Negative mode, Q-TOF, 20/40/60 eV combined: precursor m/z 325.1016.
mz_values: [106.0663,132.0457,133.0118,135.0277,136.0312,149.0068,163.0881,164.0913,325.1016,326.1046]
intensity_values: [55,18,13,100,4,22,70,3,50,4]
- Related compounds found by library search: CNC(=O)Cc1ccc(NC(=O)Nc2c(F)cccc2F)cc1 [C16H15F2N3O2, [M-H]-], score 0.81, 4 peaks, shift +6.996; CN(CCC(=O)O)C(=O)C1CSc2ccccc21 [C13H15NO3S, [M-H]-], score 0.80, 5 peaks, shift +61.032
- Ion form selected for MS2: [M-H]-
- Formulas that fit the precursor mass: C18H18N2O2S (-0.1 ppm), C14H21ClF2O4 (-2.4 ppm), C9H18F4N2O6 (-3.7 ppm); 65 CHNOPSFCl formulas within 10 ppm
- What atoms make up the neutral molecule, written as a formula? C18H18N2O2S
- Molecule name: N-{2-[(methylcarbamoyl)methyl]phenyl}-2,3-dihydro-1-benzothiophene-3-carboxamide
- Elucidated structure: c1(NC(=O)C2CSc3ccccc32)ccccc1CC(=O)NC
